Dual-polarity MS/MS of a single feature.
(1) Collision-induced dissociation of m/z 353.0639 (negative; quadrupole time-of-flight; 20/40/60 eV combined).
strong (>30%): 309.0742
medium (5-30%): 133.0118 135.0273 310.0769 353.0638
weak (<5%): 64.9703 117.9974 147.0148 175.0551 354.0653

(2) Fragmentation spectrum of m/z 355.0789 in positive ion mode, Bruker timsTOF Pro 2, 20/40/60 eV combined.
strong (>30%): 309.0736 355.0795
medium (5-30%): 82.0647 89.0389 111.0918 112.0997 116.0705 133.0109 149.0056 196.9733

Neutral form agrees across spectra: 354.0712 from 353.0639 as [M-H]-; 354.0716 from 355.0789 as [M+H]+.
1. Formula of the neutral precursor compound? C15H18N2O4S2
2. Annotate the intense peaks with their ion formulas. from the [M+H]+ precursor, 309.0736 C14H17N2O2S2+, 196.9733 C8H5O2S2+, 133.0109 C8H5S+, 116.0705 C5H10NO2+, 111.0918 C6H11N2+
3. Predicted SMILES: O=C(O)CN1CCCN(S(=O)(=O)c2csc3ccccc23)CC1
4. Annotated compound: 2-[4-(1-benzothiophene-3-sulfonyl)-1,4-diazepan-1-yl]acetic acid
